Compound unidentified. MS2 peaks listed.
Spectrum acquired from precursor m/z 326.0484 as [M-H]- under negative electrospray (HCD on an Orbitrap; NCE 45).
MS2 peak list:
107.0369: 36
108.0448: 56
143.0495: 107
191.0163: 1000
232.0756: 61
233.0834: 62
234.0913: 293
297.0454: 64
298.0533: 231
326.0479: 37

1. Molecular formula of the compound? C17H13NO4S
2. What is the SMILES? O=S(=O)(Nc1ccc2c(c1)OCO2)c1ccc2ccccc2c1
3. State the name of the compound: N-(1,3-benzodioxol-5-yl)naphthalene-2-sulfonamide
